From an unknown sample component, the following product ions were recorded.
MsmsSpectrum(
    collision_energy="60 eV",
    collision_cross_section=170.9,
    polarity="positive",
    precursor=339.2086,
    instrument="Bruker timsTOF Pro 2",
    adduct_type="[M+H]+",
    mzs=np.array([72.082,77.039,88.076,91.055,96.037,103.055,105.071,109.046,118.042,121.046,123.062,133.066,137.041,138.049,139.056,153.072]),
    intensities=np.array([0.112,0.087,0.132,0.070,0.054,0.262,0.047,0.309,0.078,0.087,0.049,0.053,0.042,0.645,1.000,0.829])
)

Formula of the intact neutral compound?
C18H27FN2O3
DBE:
6
Substructure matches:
amide; methoxy; tertiary amine; benzene ring; morpholine; aryl fluoride
Which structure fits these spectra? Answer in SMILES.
COc1cccc(CCC(=O)NCC(C)(C)N2CCOCC2)c1F
Known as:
3-(2-fluoro-3-methoxyphenyl)-N-[2-methyl-2-(morpholin-4-yl)propyl]propanamide
